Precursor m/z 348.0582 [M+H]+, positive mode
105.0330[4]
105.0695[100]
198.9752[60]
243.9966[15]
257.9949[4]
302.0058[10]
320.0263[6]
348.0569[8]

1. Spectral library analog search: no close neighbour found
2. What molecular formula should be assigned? C17H18BrNO2
3. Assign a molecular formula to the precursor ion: C17H19BrNO2+
4. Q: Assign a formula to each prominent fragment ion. 243.9966 C9H11BrNO2+, 198.9752 C8H8BrO+, 105.0695 C8H9+
5. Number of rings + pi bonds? 9
6. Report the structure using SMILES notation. O=C(COc1ccc(C)cc1Br)NC(C)c1ccccc1
7. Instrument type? Orbitrap ID-X
8. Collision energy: NCE 30
